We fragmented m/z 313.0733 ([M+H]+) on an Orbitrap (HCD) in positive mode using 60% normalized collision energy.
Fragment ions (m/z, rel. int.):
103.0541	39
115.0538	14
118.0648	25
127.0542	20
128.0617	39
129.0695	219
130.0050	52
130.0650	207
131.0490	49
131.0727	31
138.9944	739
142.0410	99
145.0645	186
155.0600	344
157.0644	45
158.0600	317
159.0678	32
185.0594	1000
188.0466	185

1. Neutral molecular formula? C17H13ClN2O2
2. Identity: N-(5-chloropyridin-2-yl)-3-methoxynaphthalene-2-carboxamide
3. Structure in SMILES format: COc1cc2ccccc2cc1C(=O)Nc1ccc(Cl)cn1
